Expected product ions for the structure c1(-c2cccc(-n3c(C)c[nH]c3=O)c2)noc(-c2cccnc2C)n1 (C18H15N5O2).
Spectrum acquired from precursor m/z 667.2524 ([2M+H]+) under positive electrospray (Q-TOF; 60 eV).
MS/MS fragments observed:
[92.050,29] = C6H6N+, [117.046,2] = C7H5N2+, [120.045,100], [190.098,9], [215.094,2] = C11H11N4O+, [334.131,59] = C18H16N5O2+
Ion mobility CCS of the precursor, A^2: 250.0
